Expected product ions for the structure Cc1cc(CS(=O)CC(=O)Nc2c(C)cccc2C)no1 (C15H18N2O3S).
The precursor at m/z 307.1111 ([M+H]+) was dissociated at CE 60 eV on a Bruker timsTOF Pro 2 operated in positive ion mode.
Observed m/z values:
big peaks (30-100%): 120.0818 [C8H10N+] | mid-size peaks (5-30%): 132.0820 [C9H10N+],117.0581 [C8H7N+],107.0740 [C7H9N+],106.0667 [C7H8N+],105.0709 [C8H9+],77.0399 [C6H5+]
